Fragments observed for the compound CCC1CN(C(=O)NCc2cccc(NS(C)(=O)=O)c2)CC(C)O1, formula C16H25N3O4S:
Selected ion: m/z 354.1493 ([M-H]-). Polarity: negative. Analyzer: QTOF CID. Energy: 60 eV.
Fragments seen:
63.9630 ... 5, 76.9701 ... 18, 78.9853 ... 7, 92.0517 ... 4, 103.0429 ... 2,
104.0507 ... 5, 117.0458 ... 3, 119.0606 ... 10, 120.0451 ... 5, 132.0327 ... 4,
145.0406 ... 11, 146.0486 ... 100, 147.0562 ... 46, 183.0356 ... 10, 210.0108 ... 18,
225.0345 ... 47
Ion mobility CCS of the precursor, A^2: 186.1
